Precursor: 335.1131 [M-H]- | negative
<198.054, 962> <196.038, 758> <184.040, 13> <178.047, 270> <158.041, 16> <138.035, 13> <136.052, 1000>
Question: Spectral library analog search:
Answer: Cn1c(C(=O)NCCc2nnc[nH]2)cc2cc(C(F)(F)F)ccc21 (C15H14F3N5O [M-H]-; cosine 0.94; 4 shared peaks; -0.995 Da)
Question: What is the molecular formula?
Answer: C16H15F3N4O
Question: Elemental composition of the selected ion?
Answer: C16H14F3N4O-
Question: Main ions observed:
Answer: 198.054 C10H7F3N-, 196.038 C10H5F3N-, 136.052 C6H6N3O-
Question: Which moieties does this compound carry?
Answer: amide; benzene ring; indole; pyrazole; trifluoromethyl
Question: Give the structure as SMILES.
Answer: Cc1n[nH]c(C)c1NC(=O)c1cc2cc(C(F)(F)F)ccc2n1C
Question: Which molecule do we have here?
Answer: N-(3,5-dimethyl-1H-pyrazol-4-yl)-1-methyl-5-(trifluoromethyl)-1H-indole-2-carboxamide
Question: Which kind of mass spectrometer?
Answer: Bruker timsTOF Pro 2
Question: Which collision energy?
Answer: 40 eV
Question: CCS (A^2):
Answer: 178.9
